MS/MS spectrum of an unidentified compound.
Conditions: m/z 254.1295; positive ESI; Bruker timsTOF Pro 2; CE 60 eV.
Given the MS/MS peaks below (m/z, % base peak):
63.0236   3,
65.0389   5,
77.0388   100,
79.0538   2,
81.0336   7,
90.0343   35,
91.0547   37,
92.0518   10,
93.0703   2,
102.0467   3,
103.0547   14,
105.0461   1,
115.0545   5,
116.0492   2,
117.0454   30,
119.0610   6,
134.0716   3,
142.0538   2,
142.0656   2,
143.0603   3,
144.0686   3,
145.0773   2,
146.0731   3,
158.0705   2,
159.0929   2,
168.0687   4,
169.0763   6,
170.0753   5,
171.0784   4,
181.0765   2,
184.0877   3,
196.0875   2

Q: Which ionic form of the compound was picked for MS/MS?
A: [M+H]+
Q: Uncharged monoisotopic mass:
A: 253.1215
Q: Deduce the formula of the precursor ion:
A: C15H16N3O+
Q: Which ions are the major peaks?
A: 117.0454 C7H5N2+; 103.0547 C8H7+; 91.0547 C7H7+; 90.0343 C6H4N+; 77.0388 C6H5+
Q: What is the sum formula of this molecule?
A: C15H15N3O
Q: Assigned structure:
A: c1coc(C2CCCN2c2nc(C)ccc2C#N)c1
